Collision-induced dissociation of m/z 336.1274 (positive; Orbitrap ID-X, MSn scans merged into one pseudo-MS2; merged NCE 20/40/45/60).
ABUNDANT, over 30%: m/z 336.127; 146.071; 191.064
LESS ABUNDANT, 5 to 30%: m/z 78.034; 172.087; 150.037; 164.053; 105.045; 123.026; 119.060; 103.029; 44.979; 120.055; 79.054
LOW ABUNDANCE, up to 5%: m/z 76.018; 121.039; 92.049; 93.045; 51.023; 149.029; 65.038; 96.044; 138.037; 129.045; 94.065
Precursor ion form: [M+H]+
Which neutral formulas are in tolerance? C18H17N5S (-1.0 ppm), C20H18ClN3 (+3.6 ppm), C15H18FN5OS (-4.4 ppm), C10H16ClF2N9 (+4.8 ppm); 27 CHNOPSFCl formulas within 5 ppm
State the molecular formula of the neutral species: C18H17N5S
Major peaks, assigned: 191.064 C10H11N2S+; 172.087 C10H10N3+; 150.037 C8H8NS+; 146.071 C8H8N3+; 78.034 C5H4N+
Loss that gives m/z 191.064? C8H7N3
In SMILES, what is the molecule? Cc1cccc2sc(N3CCN(c4ncccc4C#N)CC3)nc12
